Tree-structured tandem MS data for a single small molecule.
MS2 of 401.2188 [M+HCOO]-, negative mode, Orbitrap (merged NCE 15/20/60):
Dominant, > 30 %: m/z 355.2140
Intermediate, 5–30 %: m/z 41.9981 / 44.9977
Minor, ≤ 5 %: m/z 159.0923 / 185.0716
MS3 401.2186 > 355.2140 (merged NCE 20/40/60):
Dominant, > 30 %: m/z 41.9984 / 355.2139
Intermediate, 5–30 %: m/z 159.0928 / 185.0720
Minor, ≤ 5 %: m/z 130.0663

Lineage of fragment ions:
C21H29N4O4- -(CH2O2)-> C20H27N4O2-
- Empirical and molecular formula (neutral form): C20H28N4O2
- Structure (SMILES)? O=C(NCCc1c[nH]c2ccccc12)N1CCCC1CN1CCOCC1
